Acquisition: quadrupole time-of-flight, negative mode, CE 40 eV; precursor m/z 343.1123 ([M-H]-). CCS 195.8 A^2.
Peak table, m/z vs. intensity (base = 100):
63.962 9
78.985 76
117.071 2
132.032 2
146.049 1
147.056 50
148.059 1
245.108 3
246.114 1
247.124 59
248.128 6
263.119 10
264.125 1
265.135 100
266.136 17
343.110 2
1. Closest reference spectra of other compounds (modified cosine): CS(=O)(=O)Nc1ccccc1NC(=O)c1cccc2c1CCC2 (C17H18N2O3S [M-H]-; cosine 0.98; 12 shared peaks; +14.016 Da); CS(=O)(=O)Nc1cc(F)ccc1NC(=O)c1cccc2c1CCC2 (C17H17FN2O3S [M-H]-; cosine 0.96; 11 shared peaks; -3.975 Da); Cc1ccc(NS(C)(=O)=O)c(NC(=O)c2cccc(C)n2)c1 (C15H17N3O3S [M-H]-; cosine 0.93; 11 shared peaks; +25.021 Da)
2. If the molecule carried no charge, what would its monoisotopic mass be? 344.1195
3. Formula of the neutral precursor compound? C18H20N2O3S
4. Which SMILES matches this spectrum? Cc1ccc(NS(C)(=O)=O)c(NC(=O)c2cccc3c2CCC3)c1
5. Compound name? N-(2-methanesulfonamido-5-methylphenyl)-2,3-dihydro-1H-indene-4-carboxamide
